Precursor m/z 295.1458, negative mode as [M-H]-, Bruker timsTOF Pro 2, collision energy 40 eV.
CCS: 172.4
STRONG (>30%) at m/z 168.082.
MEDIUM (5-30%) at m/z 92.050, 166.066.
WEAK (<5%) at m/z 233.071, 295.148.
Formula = C18H20N2O2
Fragments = 168.082 C12H10N-, 166.066 C12H8N-, 92.050 C6H6N-
Smiles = c1cccc(Nc2ccccc2C(=O)NCC2CCCO2)c1
Name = N-[(oxolan-2-yl)methyl]-2-(phenylamino)benzamide
